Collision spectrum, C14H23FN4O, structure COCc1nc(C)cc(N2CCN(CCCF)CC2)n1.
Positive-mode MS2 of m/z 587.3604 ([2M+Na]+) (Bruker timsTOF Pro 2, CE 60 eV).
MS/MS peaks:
big peaks: [263.1865]
mid-size peaks: [148.0855 208.1445]
small peaks: [180.1115]
Ion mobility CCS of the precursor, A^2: 267.2
